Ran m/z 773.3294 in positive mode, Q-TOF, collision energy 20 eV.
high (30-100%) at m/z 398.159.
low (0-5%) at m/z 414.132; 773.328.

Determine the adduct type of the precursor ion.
[2M+Na]+
Composition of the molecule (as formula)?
C21H21N5O2
